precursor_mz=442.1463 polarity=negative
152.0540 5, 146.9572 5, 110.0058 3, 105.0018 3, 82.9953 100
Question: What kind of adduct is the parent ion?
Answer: [M+HCOO]-
Question: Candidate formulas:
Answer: C15H23ClF3N5O2 (-2.9 ppm), C18H27N3O3S2 (-3.2 ppm), C18H19N7O4 (-4.4 ppm), C18H24F5NOS (-4.5 ppm), C12H24ClF4N5O3 (-5.7 ppm); 118 CHNOPSFCl formulas within 10 ppm
Question: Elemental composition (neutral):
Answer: C18H27N3O3S2
Question: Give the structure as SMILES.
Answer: C=C(C)CN1CCC(NC(=O)NC2CC(C)S(=O)(=O)c3sccc32)CC1
Question: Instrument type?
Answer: Bruker timsTOF Pro 2
Question: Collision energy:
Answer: 60 eV
Question: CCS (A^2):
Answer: 209.8
